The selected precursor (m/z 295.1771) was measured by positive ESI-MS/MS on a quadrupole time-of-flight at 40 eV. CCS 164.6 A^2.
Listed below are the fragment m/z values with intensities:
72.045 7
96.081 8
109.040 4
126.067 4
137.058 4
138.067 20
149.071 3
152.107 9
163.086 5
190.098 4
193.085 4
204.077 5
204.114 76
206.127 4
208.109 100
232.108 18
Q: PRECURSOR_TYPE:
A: [M+H]+
Q: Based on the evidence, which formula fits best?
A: C14H22N4O3
Q: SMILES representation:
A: COc1cc(N2CCCC(O)(CC(=O)N(C)C)C2)ncn1
